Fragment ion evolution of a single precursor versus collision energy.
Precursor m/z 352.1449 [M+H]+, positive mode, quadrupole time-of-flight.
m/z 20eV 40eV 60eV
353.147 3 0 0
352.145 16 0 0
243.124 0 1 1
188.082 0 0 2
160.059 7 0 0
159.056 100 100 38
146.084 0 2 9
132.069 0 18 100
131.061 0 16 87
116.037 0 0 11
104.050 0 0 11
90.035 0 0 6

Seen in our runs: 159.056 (C9H7N2O+) tops the low-energy scan, 132.069 (C8H8N2+) tops the high-energy scan.
1. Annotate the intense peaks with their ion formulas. 159.056 C9H7N2O+; 132.069 C8H8N2+; 131.061 C8H7N2+; 116.037 C7H4N2+
2. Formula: C15H21N5O3S
3. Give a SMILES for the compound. c1c(C(=O)N2CCN(S(=O)(=O)N(C)C)CC2)ccc2c1ncn2C
